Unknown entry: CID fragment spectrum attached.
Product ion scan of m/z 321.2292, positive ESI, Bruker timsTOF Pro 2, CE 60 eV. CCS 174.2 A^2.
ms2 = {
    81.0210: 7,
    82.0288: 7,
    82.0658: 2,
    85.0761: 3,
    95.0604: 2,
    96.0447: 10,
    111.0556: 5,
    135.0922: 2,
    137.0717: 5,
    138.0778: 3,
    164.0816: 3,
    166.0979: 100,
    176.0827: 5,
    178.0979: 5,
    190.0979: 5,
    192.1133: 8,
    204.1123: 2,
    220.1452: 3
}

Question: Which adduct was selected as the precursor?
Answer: [M+H]+
Question: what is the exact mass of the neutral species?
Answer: 320.2212
Question: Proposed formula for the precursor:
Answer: C17H29N4O2+
Question: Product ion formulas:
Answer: 192.1133 C10H14N3O+, 190.0979 C10H12N3O+, 178.0979 C9H12N3O+, 176.0827 C9H10N3O+, 166.0979 C8H12N3O+, 137.0717 C7H9N2O+, 96.0447 C5H6NO+, 82.0288 C4H4NO+
Question: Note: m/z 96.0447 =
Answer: C5H6NO+
Question: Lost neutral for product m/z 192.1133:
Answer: C7H15NO
Question: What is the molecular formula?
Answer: C17H28N4O2
Question: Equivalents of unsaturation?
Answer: 6
Question: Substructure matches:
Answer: methoxy, tertiary amine, aniline nitrogen, piperidine, morpholine, pyrimidine
Question: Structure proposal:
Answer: Cc1nc(OC)c(C)c(N2CCC(N3CCOC(C)C3)CC2)n1
Question: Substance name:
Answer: 4-[1-(6-methoxy-2,5-dimethylpyrimidin-4-yl)piperidin-4-yl]-2-methylmorpholine
